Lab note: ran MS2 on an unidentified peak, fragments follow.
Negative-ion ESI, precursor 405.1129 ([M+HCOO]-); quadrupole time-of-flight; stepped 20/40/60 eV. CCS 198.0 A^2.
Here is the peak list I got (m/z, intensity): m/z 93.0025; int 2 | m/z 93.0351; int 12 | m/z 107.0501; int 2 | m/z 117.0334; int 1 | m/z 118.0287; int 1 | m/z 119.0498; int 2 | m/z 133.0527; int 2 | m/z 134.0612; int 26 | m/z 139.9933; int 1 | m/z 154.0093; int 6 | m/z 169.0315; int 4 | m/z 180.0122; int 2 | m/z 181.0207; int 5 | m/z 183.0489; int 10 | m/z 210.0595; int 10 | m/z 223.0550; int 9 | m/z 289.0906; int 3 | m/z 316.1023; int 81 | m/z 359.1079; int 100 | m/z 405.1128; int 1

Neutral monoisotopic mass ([M+HCOO]-): 405.1129 - 44.9982 = 360.1147 Da
Of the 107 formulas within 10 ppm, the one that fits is C18H20N2O4S (+0.9 ppm, RDBE 10).
Assign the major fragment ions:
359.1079 C18H19N2O4S-, loss of formic acid from the adduct (CH2O2)
316.1023 C17H18NO3S-, loss of C2H3NO3
223.0550 C10H11N2O2S-, loss of C9H10O4
210.0595 C10H12NO2S-, loss of C9H9NO4
183.0489 C9H11O2S-, loss of C10H10N2O4
181.0207 C8H7NO2S-, loss of C11H14NO4
154.0093 C7H6O2S-, loss of C12H15N2O4
134.0612 C8H8NO-, loss of C11H13NO5S
93.0351 C6H5O-, loss of C13H16N2O5S
Fragment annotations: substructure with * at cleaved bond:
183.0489 *Cc1ccc(S(=O)(=O)CC)cc1
181.0207 *CS(=O)(=O)c1ccc(CN*)cc1
134.0612 *NC1COc2ccccc21
93.0351 *Oc1ccccc1*
Answer: 3-(2,3-dihydro-1-benzofuran-3-yl)-1-{[4-(ethanesulfonyl)phenyl]methyl}urea; C18H20N2O4S; CCS(=O)(=O)c1ccc(CNC(=O)NC2COc3ccccc32)cc1
